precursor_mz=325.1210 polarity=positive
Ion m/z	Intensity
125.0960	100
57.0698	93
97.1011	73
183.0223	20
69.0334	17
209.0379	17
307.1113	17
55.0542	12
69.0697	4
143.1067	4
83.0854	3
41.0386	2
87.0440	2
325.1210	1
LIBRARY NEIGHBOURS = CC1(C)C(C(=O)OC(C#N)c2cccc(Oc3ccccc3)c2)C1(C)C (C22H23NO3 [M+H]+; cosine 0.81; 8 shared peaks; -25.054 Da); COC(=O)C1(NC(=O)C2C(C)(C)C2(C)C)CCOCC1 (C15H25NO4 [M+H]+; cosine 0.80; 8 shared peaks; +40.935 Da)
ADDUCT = [M+H]+
FORMULA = C15H20N2O4S
SMILES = CC(C)(C)CC(CC(=O)O)NS(=O)(=O)c1ccccc1C#N
INSTRUMENT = Orbitrap ID-X
COLLISION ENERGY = 30% (normalized)
